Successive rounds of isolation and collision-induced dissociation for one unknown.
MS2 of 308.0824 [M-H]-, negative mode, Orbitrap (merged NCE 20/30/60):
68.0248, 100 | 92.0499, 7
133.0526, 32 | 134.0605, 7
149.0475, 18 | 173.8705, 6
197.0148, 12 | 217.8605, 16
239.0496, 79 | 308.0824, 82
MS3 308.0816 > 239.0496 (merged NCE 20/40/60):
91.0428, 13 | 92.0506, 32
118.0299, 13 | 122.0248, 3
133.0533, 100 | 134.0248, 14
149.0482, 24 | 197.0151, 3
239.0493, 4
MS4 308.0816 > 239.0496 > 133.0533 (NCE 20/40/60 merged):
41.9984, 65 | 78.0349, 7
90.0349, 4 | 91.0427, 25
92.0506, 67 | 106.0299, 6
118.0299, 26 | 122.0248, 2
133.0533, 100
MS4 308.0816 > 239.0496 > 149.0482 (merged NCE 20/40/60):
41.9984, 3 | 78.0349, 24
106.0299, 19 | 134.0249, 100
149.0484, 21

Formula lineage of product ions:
C12H14N5O3S- -(C2H3N3)-> C10H11N2O3S- -(C2H4NO2S)-> C8H7NO-
- Best-fit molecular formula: C12H15N5O3S
- Which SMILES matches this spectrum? CC(=O)Nc1ccc(S(=O)(=O)NCCn2cncn2)cc1
